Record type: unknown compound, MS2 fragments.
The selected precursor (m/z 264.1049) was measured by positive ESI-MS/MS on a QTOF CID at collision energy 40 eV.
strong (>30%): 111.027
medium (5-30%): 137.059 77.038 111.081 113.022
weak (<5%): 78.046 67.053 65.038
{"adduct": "[M+H]+", "formula": "C14H17NO2S", "smiles": "c1ccc(C(C)NC(=O)c2c(C)oc(C)c2C)s1"}
